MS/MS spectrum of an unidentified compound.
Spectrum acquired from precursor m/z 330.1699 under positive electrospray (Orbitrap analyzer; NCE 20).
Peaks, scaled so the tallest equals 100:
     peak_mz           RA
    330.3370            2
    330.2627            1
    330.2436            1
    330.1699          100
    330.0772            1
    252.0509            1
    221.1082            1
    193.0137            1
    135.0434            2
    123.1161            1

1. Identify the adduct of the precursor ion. [M+H]+
2. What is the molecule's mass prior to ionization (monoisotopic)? 329.1627
3. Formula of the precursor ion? C19H24NO4+
4. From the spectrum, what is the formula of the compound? C19H23NO4
5. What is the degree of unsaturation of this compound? 9
6. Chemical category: Prenol lipids
7. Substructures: amide; ketone; benzene ring
8. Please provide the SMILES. CC1(C)C2(C)CCC1(C(=O)Nc1ccc3c(c1)OCCO3)CC2=O
9. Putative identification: N-(2,3-DIHYDRO-1,4-BENZODIOXIN-6-YL)-4,7,7-TRIMETHYL-3-OXOBICYCLO[2.2.1]HEPTANE-1-CARBOXAMIDE
